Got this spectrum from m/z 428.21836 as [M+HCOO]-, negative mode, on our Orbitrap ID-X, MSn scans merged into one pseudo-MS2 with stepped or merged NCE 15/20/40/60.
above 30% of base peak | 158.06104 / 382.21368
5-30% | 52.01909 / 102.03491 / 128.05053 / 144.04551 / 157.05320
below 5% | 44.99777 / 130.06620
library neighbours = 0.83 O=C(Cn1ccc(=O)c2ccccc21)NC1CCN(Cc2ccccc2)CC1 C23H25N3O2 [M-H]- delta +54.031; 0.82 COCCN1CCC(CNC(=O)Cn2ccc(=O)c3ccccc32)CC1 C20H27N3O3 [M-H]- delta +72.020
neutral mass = 383.2209
candidate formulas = C16H30N7O2P (+0.8 ppm), C22H29N3O3 (-1.9 ppm), C17H32F3N3OS (-4.3 ppm); 23 CHNOPSFCl formulas within 5 ppm
formula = C22H29N3O3
fragments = 382.21368 C22H28N3O3-; 158.06104 C10H8NO-; 157.05320 C10H7NO-; 144.04551 C9H6NO-; 128.05053 C9H6N-; 52.01909 C3H2N-
groups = amide, tertiary amine, benzene ring, pyridine, morpholine
smiles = O=C(Cn1ccc(=O)c2ccccc21)NCC1(N2CCOCC2)CCCCC1
